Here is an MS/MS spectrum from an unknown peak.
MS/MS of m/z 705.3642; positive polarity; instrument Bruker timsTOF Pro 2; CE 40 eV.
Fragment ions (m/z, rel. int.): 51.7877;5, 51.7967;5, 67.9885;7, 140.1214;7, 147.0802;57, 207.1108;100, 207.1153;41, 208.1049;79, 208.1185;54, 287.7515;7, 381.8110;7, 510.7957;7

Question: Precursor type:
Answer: [2M+H]+
Question: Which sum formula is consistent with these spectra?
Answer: C21H24N2O3
Question: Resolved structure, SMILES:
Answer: Cc1ccc2c(c1C)OCC2NC(=O)c1cc2c([nH]c1=O)CCCCC2
Question: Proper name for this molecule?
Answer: N-(6,7-dimethyl-2,3-dihydro-1-benzofuran-3-yl)-2-oxo-1H,2H,5H,6H,7H,8H,9H-cyclohepta[b]pyridine-3-carboxamide
